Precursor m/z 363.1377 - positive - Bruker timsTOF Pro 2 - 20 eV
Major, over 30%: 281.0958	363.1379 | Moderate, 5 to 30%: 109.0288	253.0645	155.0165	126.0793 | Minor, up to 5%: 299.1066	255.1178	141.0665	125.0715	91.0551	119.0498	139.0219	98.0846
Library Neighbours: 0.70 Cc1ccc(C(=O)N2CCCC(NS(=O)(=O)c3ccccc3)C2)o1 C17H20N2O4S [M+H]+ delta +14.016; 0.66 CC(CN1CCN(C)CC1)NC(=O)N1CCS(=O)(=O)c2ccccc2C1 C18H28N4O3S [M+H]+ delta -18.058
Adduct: [M+H]+
Neutral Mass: 362.1300
Formula: C18H22N2O4S
Precursor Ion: C18H23N2O4S+
Fragments: 281.0958 C13H17N2O3S+, 253.0645 C11H13N2O3S+, 155.0165 C7H7O2S+, 126.0793 C6H10N2O+, 109.0288 C6H5O2+
Groups: amide; sulfonamide; benzene ring; furan
Smiles: Cc1ccc(S(=O)(=O)N2CCCN(C(=O)c3occc3C)CC2)cc1
